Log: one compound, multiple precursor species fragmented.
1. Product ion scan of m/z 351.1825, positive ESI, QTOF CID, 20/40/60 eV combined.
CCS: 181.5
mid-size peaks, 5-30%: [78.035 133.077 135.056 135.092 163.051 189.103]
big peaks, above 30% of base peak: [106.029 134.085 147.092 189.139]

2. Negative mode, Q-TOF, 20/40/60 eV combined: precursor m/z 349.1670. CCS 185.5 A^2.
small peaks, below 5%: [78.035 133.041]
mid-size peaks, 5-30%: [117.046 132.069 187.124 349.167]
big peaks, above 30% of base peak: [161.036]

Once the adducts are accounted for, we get 350.1752 from 351.1825 as [M+H]+; 350.1743 from 349.1670 as [M-H]-.
formula: C20H22N4O2
fragments: from the [M+H]+ precursor, 189.139 C12H17N2+, 147.092 C9H11N2+, 135.056 C7H7N2O+, 134.085 C8H10N2+, 106.029 C6H4NO+
smiles: C1CN(CC2CC2)c2ccccc2N1C(=O)CNC(=O)c1cccnc1
